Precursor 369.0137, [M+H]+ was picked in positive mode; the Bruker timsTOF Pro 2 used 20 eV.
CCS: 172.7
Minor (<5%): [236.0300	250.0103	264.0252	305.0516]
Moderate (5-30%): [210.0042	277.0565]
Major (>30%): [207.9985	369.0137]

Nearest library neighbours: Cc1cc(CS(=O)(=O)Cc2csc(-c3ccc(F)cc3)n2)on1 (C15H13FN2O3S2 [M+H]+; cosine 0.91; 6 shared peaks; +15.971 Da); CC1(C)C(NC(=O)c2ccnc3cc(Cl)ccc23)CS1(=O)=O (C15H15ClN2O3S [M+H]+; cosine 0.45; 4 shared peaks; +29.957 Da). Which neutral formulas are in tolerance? C10H16ClF2O6PS (+0.7 ppm), C13H13Cl2F2N2O2P (+1.2 ppm), C15H13ClN2O3S2 (+2.2 ppm), C16H3F3N6S (-7.5 ppm), C11F4N8O3 (+9.4 ppm); 188 CHNOPSFCl formulas within 10 ppm. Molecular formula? C15H13ClN2O3S2. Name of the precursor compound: 5-({[2-(2-chlorophenyl)-1,3-thiazol-4-yl]methanesulfonyl}methyl)-3-methyl-1,2-oxazole. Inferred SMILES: Cc1cc(CS(=O)(=O)Cc2csc(-c3ccccc3Cl)n2)on1.
